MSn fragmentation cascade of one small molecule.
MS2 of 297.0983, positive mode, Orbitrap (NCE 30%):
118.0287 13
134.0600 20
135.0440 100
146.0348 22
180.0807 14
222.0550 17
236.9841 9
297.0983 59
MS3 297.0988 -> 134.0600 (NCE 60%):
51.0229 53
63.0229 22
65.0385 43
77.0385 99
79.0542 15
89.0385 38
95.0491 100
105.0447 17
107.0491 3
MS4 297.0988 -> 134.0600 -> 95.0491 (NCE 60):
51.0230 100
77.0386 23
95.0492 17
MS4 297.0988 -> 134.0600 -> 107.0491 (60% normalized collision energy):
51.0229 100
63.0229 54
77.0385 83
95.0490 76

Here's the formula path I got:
C15H13N4O3+ -(C7H5N3O2)-> C8H8NO+ -(C2HN)-> C6H7O+
C15H13N4O3+ -(C7H5N3O2)-> C8H8NO+ -(CHN)-> C7H7O+
1. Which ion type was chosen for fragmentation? [M+H]+
2. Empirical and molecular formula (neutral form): C15H12N4O3
3. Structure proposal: O=C(O)c1cccc(CNC(=O)c2ccc3n[nH]nc3c2)c1
